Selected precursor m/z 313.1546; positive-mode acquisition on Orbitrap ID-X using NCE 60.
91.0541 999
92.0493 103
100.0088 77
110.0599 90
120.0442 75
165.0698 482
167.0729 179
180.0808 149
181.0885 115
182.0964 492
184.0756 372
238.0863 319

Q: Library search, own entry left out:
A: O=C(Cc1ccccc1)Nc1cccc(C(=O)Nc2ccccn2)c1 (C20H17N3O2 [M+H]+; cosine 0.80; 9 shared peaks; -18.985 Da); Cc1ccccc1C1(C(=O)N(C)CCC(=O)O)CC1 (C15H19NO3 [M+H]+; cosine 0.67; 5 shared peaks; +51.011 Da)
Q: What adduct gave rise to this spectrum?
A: [M+H]+
Q: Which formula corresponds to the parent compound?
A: C18H20N2O3
Q: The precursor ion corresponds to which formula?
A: C18H21N2O3+
Q: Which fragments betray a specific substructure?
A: 91.0541 = benzyl/tropylium
Q: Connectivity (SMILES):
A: COCCNC(=O)c1cccc(NC(=O)Cc2ccccc2)c1
Q: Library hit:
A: N-(2-methoxyethyl)-3-[(phenylacetyl)amino]benzamide
